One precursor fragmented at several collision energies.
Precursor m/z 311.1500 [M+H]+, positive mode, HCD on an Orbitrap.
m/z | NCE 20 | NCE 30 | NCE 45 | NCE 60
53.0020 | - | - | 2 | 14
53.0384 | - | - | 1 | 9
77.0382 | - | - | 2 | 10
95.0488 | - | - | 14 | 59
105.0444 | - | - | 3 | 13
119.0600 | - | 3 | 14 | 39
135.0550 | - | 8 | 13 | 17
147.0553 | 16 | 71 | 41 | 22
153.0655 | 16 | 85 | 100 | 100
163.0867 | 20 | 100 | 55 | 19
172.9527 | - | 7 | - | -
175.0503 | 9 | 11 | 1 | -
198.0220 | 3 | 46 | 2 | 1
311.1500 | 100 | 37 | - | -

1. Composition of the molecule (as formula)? C17H18N4O2
2. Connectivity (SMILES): CCn1nc(C2CC2)cc1C(=O)N1CC(=O)Nc2ccccc21
3. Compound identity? 4-(3-cyclopropyl-1-ethyl-1H-pyrazole-5-carbonyl)-1,2,3,4-tetrahydroquinoxalin-2-one
